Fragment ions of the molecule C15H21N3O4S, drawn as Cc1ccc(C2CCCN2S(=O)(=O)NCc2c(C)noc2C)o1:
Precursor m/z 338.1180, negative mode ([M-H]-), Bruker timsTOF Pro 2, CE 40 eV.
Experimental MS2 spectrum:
[63.9627,24] (O2S-) / [64.9700,39] (HO2S-) / [79.9818,999] (H2NO2S-) / [96.0445,79] (C5H6NO-) / [109.0411,26] (C5H5N2O-) / [125.0717,104] (C6H9N2O-) / [229.0632,39]
CCS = 178.6
